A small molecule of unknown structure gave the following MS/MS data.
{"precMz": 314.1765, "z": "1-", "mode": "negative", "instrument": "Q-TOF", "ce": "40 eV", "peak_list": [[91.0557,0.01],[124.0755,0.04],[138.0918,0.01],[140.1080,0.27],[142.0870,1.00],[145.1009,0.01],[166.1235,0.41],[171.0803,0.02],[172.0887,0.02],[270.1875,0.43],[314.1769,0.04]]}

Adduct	[M-H]-
Formula	C19H25NO3
Smiles	CC1CN(C(=O)CC2CCc3ccccc3C2)CCC1C(=O)O
